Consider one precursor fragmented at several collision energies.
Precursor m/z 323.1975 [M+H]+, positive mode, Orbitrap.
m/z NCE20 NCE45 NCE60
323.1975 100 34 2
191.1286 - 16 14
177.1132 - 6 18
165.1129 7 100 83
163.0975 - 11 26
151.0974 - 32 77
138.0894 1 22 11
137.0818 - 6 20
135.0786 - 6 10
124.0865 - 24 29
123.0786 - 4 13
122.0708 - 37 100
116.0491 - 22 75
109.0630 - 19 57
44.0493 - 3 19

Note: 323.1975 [C18H23N6+] is the top peak at low CE, replaced by 122.0708 [C6H8N3+] once the energy is high.
1. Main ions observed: 191.1286 C10H15N4+, 177.1132 C9H13N4+, 165.1129 C8H13N4+, 163.0975 C8H11N4+, 151.0974 C7H11N4+, 138.0894 C6H10N4+, 137.0818 C6H9N4+, 124.0865 C6H10N3+
2. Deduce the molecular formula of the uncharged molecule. C18H22N6
3. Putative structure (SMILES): CN(C)c1ccc(N2CCN(Cc3ccc(C#N)cc3)CC2)nn1
